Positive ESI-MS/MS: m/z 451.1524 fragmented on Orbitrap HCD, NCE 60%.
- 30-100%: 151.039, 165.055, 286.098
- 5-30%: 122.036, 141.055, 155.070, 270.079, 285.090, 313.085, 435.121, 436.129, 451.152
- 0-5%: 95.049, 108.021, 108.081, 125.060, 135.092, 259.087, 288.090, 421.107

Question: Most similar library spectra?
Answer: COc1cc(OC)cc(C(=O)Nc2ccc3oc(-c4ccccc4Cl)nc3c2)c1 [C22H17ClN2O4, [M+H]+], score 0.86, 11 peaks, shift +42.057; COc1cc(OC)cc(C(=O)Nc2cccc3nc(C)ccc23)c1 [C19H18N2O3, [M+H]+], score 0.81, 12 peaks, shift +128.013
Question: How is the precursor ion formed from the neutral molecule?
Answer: [M+H]+
Question: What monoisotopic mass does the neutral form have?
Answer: 450.1459
Question: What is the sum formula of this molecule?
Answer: C24H23ClN4O3
Question: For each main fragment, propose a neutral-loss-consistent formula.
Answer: 436.129 C23H21ClN4O3+; 435.121 C23H20ClN4O3+; 313.085 C16H14ClN4O+; 165.055 C9H9O3+; 151.039 C8H7O3+
Question: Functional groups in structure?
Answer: amide, methoxy, aniline nitrogen, benzene ring, imidazole, aryl chloride
Question: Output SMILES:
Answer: COc1cc(OC)cc(C(=O)Nc2ccc(Cl)c(-c3nc4ccc(N(C)C)cc4[nH]3)c2)c1
Question: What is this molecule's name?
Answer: HhAntag
